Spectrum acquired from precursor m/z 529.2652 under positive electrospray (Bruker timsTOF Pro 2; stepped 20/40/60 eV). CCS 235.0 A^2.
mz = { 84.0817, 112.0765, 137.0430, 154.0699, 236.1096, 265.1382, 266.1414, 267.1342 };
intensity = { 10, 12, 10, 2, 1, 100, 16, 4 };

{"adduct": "[2M+H]+", "neutral_mass": "264.1296", "formula": "C14H20N2OS", "groups": "amide; secondary amine; thioether; benzene ring; piperidine", "smiles": "C1(C(=O)NCCSc2ccccc2)CCCNC1"}
